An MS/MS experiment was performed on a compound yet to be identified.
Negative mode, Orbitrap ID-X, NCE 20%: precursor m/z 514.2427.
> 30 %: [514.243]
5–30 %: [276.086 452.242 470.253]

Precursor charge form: [M-H]-. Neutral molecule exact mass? 515.2519. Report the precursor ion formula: C28H36NO8-. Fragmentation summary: 470.253 C27H36NO6-. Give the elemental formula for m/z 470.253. C27H36NO6-. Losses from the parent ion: CO2 (carbon dioxide) to 470.253. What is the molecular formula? C28H37NO8. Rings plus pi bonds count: 11. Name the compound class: Amino acids, peptides, and analogues. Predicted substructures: carboxylic acid; lactam; phenol; alcohol; benzene ring; prenyl. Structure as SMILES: CC(C)=CCCC(C)=CCCC1(C)Oc2c(c(O)cc3c2CN(C(CCC(=O)O)C(=O)O)C3=O)CC1O.
